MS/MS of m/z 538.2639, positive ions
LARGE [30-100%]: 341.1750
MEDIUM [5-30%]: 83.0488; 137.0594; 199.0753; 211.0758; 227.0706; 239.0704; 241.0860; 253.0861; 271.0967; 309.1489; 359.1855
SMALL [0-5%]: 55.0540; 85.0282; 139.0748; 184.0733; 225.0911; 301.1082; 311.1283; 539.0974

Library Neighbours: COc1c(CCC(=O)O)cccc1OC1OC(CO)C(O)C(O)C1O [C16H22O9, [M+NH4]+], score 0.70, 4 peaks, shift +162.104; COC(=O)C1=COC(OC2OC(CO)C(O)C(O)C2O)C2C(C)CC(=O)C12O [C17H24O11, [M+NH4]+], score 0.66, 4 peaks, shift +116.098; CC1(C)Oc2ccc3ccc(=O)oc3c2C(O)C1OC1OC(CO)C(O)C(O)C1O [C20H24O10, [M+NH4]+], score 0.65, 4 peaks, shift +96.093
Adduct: [M+NH4]+
Neutral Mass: 520.2308
Candidate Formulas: C27H36O10 (-1.5 ppm), C23H37F5O5S (+3.6 ppm), C15H36N8O10S (+4.9 ppm); 163 CHNOPSFCl formulas within 5 ppm
Formula: C27H36O10
Fragments: 359.1855 C21H27O5+, 341.1750 C21H25O4+, 311.1283 C19H19O4+, 309.1489 C20H21O3+, 83.0488 C5H7O+
Np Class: Shikimates and Phenylpropanoids > Diarylheptanoids
Smiles: c1(OC2OC(CO)C(O)C(O)C2O)c2cc(c(OC)c1OC)-c1cc(ccc1O)CCC(O)CCCC2
Name: Myricanol-15-glucoside
Main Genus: Morella
Instrument: Orbitrap ID-X
Collision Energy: NCE 20/30/60 merged
